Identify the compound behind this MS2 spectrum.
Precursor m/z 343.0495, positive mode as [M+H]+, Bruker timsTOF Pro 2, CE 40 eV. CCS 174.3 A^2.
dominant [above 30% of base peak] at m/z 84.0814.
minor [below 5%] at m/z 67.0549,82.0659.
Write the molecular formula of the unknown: C12H14ClF3N2O2S. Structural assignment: S(=O)(=O)(NC1CCNCC1)c1ccc(Cl)c(C(F)(F)F)c1.
